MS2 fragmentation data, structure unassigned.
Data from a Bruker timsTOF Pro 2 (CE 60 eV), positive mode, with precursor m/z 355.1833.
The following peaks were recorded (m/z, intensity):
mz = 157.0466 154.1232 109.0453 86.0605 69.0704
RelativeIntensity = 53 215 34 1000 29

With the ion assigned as [M+H]+, the free molecule has mass 355.1833 - 1.0073 = 354.1760.
Formula: C18H24F2N2O3, +1.5 ppm, RDBE 7 (one of 50 candidates at 10 ppm).
The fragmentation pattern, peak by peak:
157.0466 C8H7F2O+, loss of C10H18N2O2
154.1232 C9H16NO+, loss of C9H9F2NO2
109.0453 C7H6F+, loss of C11H19FN2O3
86.0605 C4H8NO+, loss of C14H17F2NO2
We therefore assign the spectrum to FC(F)Oc1cccc(CNC(=O)C2COCCN2C2CCCC2)c1, a compound of formula C18H24F2N2O3.
